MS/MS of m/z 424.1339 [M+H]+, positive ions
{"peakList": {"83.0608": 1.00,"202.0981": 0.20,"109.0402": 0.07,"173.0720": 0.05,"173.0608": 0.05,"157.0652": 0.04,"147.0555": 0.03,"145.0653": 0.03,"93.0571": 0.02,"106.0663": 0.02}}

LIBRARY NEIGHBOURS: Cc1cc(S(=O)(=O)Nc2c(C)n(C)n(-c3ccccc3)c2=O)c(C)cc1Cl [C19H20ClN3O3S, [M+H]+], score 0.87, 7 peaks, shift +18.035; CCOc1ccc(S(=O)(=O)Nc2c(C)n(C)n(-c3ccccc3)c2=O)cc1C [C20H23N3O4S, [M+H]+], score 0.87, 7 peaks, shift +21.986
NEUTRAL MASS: 423.1253
FORMULA: C22H21N3O4S
PRECURSOR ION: C22H22N3O4S+
FRAGMENTS: 202.0981 C11H12N3O+, 109.0402 C5H5N2O+, 83.0608 C4H7N2+
SMILES: COc1ccc(S(=O)(=O)Nc2c(C)n(C)n(-c3ccccc3)c2=O)c2ccccc12
INSTRUMENT: Bruker timsTOF Pro 2
COLLISION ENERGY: 60 eV
CCS: 194.8
